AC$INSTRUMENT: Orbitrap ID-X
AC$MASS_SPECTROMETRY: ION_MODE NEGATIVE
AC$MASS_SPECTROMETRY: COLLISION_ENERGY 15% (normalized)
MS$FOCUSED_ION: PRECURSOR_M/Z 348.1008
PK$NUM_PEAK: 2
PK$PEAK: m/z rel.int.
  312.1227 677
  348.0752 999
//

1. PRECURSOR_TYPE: [M+Cl]-
2. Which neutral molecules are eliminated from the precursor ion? ClH (hydrogen chloride) to 312.1227
3. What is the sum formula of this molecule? C18H19NO4
4. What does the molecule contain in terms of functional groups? ester, amide, benzene ring
5. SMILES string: CCOC(=O)c1cccc(NC(=O)CCOc2ccccc2)c1
